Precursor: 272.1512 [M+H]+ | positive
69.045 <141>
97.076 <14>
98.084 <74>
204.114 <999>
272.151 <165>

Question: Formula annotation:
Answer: C14H17N5O
Question: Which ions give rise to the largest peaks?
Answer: 204.114 C11H14N3O+; 98.084 C5H10N2+; 69.045 C3H5N2+
Question: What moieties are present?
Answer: amide; tertiary amine; pyridine; piperazine; imidazole
Question: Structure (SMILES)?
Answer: CN1CCN(C(=O)c2ccncc2)CC1c1ncc[nH]1
Question: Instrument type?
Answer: Bruker timsTOF Pro 2
Question: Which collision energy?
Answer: 20 eV
Question: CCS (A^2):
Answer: 161.5
